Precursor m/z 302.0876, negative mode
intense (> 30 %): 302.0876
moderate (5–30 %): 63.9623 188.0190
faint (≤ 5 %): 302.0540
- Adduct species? [M-H]-
- Give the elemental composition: C13H18FNO4S
- Connectivity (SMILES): O=S(=O)(Cc1cccc(F)c1)NCC1(O)CCOCC1
- Which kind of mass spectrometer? Orbitrap ID-X
- Which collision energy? NCE 20
